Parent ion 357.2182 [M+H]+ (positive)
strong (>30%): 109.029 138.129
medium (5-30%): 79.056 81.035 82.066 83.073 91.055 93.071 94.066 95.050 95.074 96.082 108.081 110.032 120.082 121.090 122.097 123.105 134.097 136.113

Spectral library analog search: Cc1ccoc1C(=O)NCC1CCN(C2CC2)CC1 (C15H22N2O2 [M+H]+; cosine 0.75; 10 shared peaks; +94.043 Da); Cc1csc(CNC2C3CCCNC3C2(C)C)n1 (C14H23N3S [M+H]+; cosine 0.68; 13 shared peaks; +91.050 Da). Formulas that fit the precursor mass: C20H33ClO3 (-2.5 ppm), C21H28N2O3 (+2.6 ppm), C11H32N8OS2 (-8.8 ppm); 41 CHNOPSFCl formulas within 10 ppm. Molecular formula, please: C21H28N2O3. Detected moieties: amide; piperidine; furan. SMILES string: Cc1cc(C(=O)NC2C3CCCN(C(=O)C4CC45CC5)C3C2(C)C)co1. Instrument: Bruker timsTOF Pro 2. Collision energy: 60 eV. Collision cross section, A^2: 193.8.
